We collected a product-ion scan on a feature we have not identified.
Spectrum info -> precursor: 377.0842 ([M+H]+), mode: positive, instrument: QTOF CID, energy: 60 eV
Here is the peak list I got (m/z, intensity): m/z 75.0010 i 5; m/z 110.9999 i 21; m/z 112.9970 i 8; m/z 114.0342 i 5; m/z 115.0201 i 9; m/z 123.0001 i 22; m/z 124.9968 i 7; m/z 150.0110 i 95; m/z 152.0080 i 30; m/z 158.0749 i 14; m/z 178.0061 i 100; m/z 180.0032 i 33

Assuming [M+H]+, what neutral mass results? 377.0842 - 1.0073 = 376.0769 Da.
Taking C17H17ClN4O2S from the 171 candidates at 10 ppm (+2.3 ppm error, RDBE 11).
Peak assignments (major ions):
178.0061 C9H5ClNO+, loss of C8H13N3OS
158.0749 C6H12N3S+, loss of C11H6ClNO2
150.0110 C8H5ClN+, loss of C9H13N3O2S
110.9999 C6H4Cl+, loss of C11H14N4O2S
Here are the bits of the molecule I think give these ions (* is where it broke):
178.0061 *c1onc(-c2ccccc2Cl)c1*
158.0749 *Nc1nnc(CC(C)C)s1
110.9999 *c1ccccc1Cl
Formula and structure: C17H17ClN4O2S; Cc1onc(-c2ccccc2Cl)c1C(=O)Nc1nnc(CC(C)C)s1
